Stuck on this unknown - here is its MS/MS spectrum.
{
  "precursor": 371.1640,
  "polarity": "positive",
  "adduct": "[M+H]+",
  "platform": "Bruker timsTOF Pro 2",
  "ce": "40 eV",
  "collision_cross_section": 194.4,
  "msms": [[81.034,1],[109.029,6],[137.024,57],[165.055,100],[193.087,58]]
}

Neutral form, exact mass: 370.1562. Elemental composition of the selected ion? C17H27N2O5S+. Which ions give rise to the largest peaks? 193.087 C11H13O3+; 165.055 C9H9O3+. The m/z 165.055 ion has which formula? C9H9O3+. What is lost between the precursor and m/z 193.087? C6H14N2O2S. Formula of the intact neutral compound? C17H26N2O5S. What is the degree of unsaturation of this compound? 6. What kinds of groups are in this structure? amide; sulfonamide; benzene ring; piperidine. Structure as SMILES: CCOc1ccc(OCC)c(C(=O)N2CCC(NS(C)(=O)=O)CC2)c1.
